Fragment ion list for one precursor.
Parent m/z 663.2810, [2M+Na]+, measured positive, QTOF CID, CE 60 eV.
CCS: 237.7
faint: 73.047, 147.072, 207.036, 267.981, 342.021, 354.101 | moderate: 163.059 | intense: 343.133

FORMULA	C16H18F2N4O
SMILES	O=C(CCc1nnc[nH]1)NC1(c2ccc(F)cc2F)CCCC1
